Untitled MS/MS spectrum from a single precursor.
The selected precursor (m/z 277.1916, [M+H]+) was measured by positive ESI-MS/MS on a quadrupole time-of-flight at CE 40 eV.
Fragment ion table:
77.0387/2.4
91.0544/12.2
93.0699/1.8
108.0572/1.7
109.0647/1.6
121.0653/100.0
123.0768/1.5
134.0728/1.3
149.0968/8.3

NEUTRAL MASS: 276.1838
FRAGMENTS: 149.0968 C10H13O+, 121.0653 C8H9O+, 91.0544 C7H7+
FORMULA: C16H24N2O2
RDBE: 6
SMILES: COc1cccc(CC(C)NC(=O)NC2CC(C)C2)c1
